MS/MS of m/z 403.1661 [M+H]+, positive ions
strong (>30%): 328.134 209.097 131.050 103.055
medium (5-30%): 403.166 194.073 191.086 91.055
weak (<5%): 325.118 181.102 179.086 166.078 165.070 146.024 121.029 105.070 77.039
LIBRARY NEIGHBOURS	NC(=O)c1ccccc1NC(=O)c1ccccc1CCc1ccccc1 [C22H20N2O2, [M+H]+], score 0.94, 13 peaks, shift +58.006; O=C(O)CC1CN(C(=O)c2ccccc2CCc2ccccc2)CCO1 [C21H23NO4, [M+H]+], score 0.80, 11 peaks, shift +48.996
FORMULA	C24H22N2O4
FRAGMENTS	328.134 C22H18NO2+; 209.097 C15H13O+; 194.073 C14H10O+; 191.086 C15H11+; 131.050 C9H7O+; 103.055 C8H7+; 91.055 C7H7+; 77.039 C6H5+
GROUPS	carboxylic acid; amide; benzene ring
SMILES	O=C(O)CNC(=O)c1ccc(NC(=O)c2ccccc2CCc2ccccc2)cc1
INSTRUMENT	Bruker timsTOF Pro 2
COLLISION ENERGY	20/40/60 eV combined
CCS	204.5
